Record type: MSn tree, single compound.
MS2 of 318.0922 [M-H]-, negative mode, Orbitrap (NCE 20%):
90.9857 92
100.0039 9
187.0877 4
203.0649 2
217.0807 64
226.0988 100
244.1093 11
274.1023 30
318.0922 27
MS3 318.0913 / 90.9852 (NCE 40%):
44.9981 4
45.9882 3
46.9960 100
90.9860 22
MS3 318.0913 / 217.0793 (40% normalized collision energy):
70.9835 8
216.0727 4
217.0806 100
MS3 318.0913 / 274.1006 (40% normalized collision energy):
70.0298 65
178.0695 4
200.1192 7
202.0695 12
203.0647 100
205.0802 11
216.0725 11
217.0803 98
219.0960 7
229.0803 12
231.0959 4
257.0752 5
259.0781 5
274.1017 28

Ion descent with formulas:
C15H16N3O3S-, minus C3H3NO3 gives C12H13N2S-
C15H16N3O3S-, minus CO2 gives C14H16N3OS-
Give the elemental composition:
C15H17N3O3S
Write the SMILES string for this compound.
N#Cc1cc2c(nc1SCC(=O)NCC(=O)O)CCCCC2
Library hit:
({[(3-cyano-6,7,8,9-tetrahydro-5H-cyclohepta[b]pyridin-2-yl)sulfanyl]acetyl}amino)acetic acid
